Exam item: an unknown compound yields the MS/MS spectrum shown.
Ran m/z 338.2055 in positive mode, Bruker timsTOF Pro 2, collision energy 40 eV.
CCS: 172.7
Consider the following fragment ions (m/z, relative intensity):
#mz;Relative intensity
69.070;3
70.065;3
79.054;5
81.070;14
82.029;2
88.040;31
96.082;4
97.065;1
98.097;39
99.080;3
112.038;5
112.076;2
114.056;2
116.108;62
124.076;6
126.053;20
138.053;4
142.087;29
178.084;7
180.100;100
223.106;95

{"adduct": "[M+H]+", "formula": "C15H26F3N3O2", "smiles": "O=C(NCC1CCN(CC(F)(F)F)CC1)N1CCCC(CO)C1"}
